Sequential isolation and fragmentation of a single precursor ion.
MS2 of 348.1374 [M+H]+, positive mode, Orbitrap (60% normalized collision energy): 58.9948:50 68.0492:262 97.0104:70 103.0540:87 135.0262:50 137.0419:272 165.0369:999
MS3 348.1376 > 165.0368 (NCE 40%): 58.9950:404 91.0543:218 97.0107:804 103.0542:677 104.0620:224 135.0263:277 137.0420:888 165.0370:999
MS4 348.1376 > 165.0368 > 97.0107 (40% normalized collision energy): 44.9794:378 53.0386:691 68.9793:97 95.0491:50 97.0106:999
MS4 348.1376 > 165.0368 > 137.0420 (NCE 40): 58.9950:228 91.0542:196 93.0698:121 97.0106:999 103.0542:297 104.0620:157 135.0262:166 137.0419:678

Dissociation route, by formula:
C17H22N3O3S+ -(C8H13N3O2)-> C9H9OS+ -(C4H4O)-> C5H5S+
C17H22N3O3S+ -(C8H13N3O2)-> C9H9OS+ -(CO)-> C8H9S+
Q: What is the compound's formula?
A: C17H21N3O3S
Q: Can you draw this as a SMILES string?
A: CCc1nnc(C2CC(O)CN2C(=O)c2csc3c2CCCC3)o1
